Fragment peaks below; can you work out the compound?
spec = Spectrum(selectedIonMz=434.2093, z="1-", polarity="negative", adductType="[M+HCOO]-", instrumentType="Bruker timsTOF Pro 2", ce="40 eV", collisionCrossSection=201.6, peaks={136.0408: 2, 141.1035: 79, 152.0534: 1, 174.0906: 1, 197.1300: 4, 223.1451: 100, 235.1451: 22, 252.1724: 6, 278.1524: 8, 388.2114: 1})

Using [M+HCOO]-, the arithmetic 434.2093 - 44.9982 gives 389.2111 Da for M.
Of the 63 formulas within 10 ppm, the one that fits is C21H28FN3O3 (-1.0 ppm, RDBE 9).
Product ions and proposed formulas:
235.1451 C13H19N2O2-, loss of C9H10FNO3
223.1451 C12H19N2O2-, loss of C10H10FNO3
197.1300 C10H17N2O2-, loss of C12H12FNO3
141.1035 C7H13N2O-, loss of C15H16FNO4
Possible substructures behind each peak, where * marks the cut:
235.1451 *CC(=O)N1CCCC(C(=O)N2CCCC(*)C2)C1
141.1035 *N1CCCC(NC(C)=O)C1
This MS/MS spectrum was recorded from CC(=O)NC1CCCN(C(=O)C2CCCN(C(=O)Cc3ccc(F)cc3)C2)C1, which has the formula C21H28FN3O3.
